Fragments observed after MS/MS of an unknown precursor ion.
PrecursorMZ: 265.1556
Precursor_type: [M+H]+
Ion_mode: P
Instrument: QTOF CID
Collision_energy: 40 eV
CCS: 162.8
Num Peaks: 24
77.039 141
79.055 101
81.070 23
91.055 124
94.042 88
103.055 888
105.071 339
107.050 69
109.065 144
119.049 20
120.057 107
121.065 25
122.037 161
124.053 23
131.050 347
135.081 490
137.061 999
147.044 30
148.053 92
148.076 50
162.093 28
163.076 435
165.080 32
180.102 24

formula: C14H20N2O3
groups: methoxy; urea; benzene ring
smiles: COc1cccc2c1OCC(NC(=O)NC(C)C)C2
